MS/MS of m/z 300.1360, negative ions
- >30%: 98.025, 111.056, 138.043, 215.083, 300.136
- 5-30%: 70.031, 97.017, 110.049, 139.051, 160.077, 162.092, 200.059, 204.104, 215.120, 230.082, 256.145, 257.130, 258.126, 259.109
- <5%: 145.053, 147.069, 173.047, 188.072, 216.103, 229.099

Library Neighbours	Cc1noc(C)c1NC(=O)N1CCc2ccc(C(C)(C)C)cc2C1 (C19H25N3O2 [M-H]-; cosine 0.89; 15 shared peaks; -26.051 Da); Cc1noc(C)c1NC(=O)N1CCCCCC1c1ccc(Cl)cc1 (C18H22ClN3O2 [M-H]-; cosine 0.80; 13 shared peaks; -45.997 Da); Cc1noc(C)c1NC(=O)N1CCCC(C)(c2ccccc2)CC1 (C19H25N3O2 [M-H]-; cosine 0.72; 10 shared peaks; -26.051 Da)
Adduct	[M-H]-
Formula	C16H19N3O3
Smiles	c1cc2c(c(OC)c1)CCN(C(=O)Nc1c(C)noc1C)C2
Name	N-(3,5-dimethyl-1,2-oxazol-4-yl)-5-methoxy-1,2,3,4-tetrahydroisoquinoline-2-carboxamide
Instrument	Bruker timsTOF Pro 2
Collision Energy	20 eV
Ccs	178.3
